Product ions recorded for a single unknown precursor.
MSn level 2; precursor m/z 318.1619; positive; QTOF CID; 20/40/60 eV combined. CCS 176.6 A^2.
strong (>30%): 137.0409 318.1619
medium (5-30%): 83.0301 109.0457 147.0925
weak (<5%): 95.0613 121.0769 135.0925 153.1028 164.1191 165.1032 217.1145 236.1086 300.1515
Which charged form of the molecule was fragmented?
[M+H]+
Formula:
C17H20FN3O2
Resolved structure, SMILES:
Cc1cccc(C(=O)N2CC(CO)C(c3cnn(C)c3)C2)c1F
